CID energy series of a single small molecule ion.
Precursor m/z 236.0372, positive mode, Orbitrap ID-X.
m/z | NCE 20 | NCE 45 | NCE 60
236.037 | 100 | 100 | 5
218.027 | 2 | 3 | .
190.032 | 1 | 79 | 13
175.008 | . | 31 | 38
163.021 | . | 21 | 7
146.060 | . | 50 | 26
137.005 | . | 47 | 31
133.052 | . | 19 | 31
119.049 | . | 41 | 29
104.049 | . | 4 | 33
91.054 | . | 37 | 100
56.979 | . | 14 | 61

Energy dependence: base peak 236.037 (C11H10NO3S+) at low CE -> 91.054 (C7H7+) at high CE.
adduct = [M+H]+
fragments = 190.032 C10H8NOS+, 175.008 C9H5NOS+, 91.054 C7H7+
formula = C11H9NO3S
smiles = COc1ccccc1-c1nc(C(=O)O)cs1
